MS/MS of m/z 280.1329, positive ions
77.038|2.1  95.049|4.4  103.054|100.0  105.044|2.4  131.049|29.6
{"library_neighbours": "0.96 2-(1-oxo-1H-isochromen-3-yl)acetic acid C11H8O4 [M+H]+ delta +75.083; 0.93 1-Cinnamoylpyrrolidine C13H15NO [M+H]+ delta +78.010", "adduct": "[M+H-H2O]+", "formula": "C18H19NO3", "precursor_ion": "C18H18NO2+", "fragments": "131.049 C9H7O+; 103.054 C8H7+; 95.049 C6H7O+", "name": "(-)-aegeline", "smiles": "COc1ccc(C(O)CNC(=O)C=Cc2ccccc2)cc1", "reported_from": "Aegle marmelos, Zanthoxylum coriaceum, Zanthoxylum acuminatum", "instrument": "Orbitrap ID-X", "collision_energy": "NCE 60%"}
